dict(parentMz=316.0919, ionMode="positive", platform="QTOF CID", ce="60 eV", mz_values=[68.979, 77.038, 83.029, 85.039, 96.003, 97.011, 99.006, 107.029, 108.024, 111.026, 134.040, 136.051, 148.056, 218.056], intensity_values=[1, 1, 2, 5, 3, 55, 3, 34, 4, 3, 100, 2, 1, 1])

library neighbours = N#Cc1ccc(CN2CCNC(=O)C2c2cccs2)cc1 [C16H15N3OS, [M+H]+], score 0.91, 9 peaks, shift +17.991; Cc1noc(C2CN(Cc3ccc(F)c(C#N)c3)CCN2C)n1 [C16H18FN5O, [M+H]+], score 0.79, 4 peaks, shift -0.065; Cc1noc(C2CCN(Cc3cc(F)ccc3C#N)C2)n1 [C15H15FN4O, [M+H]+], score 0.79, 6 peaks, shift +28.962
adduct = [M+H]+
formula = C16H14FN3OS
fragments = 134.040 C8H5FN+, 107.029 C7H4F+, 97.011 C5H5S+
smiles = N#Cc1ccc(F)c(CN2CCNC(=O)C2c2cccs2)c1
